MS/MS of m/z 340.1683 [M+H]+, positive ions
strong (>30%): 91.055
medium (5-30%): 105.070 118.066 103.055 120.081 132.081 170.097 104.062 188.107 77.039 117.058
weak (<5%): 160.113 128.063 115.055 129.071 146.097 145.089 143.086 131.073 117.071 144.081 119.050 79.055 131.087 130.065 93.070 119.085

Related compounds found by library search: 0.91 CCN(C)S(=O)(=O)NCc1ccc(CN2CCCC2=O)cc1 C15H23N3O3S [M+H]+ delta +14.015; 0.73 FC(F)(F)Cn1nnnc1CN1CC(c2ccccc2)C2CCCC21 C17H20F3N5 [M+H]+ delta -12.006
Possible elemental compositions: C14H27F2N3S2 (-1.2 ppm), C16H25N3O3S (-1.9 ppm), C16H22FN3O4 (+4.7 ppm), C17H23F2N3S (+8.7 ppm); 45 CHNOPSFCl formulas within 10 ppm
Which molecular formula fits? C16H25N3O3S
Proposed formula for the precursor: C16H26N3O3S+
Diagnostic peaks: 91.055 = benzyl/tropylium; 77.039 = phenyl
Sum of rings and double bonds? 6
Structure, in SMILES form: CC(C)N(C)S(=O)(=O)NCc1ccc(CN2CCCC2=O)cc1
Instrument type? Bruker timsTOF Pro 2
Which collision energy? 60 eV
Collision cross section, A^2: 170.4
